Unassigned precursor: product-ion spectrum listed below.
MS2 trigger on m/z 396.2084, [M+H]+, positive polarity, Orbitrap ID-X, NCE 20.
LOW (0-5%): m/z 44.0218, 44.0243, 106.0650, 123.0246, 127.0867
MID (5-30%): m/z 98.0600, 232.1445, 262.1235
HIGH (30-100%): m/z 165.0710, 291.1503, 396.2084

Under [M+H]+, neutral M equals 396.2084 - 1.0073 = 395.2011 Da.
For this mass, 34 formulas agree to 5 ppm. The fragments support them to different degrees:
C14H28F2N7O2P +0.3 ppm, 99%
C23H26FN3O2 +0.6 ppm, 99%
C13H24F3N9O2 +1.6 ppm, 95%
C20H27F2N3O3 -2.3 ppm, 99%
C16H23F2N9O +4.5 ppm, 99%
C23H26FN3O2 and C20H27F2N3O3 tie on the fragments. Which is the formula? C23H26FN3O2 (+0.6 ppm, RDBE 12).
Given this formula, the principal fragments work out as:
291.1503 C16H20FN2O2+, loss of C7H7N
262.1235 C15H17FNO2+, loss of C8H10N2
232.1445 C13H18N3O+, loss of C10H9FO
165.0710 C10H10FO+, loss of C13H17N3O
106.0650 C7H8N+, loss of C16H19FN2O2
98.0600 C5H8NO+, loss of C18H19FN2O
Which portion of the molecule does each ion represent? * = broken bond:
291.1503 *NC(=O)C1(*)CCN(CCCC(=O)c2ccc(F)cc2)CC1
232.1445 *N1CCC2(CC1)C(=O)NCN2c1ccccc1
165.0710 *CCCC(=O)c1ccc(F)cc1
106.0650 *CN(*)c1ccccc1
What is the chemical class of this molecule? Organooxygen compounds / Carbonyl compounds
These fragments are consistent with spiperone, C23H26FN3O2 (O=C(CCCN1CCC2(CC1)C(=O)NCN2c1ccccc1)c1ccc(F)cc1).
